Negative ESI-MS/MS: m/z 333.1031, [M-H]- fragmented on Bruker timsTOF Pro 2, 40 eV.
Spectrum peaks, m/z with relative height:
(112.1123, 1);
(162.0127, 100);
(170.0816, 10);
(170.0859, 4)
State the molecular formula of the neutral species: C15H18N4O3S. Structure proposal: O=C(NCC(O)C1CCOCC1)c1cnc(-c2ncccn2)s1.
